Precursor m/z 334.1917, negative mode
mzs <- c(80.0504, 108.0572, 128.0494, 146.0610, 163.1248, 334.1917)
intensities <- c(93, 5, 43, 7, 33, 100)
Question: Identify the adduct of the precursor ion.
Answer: [M-H]-
Question: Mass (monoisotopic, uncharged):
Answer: 335.1998
Question: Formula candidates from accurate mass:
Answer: C14H22FN9 (+2.3 ppm), C21H25N3O (-2.3 ppm), C19H30NO2P (-7.3 ppm), C20H30ClNO (-7.8 ppm); 17 CHNOPSFCl formulas within 10 ppm
Question: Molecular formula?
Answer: C21H25N3O
Question: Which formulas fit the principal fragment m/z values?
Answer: 163.1248 C10H15N2-, 128.0494 C9H6N-, 80.0504 C5H6N-
Question: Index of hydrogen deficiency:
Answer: 11
Question: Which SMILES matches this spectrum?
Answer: Cn1cccc1C1CCCCCN1C(=O)Cc1c[nH]c2ccccc12
Question: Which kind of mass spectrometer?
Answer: Bruker timsTOF Pro 2
Question: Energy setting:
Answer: 40 eV
Question: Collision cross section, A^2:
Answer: 178.9
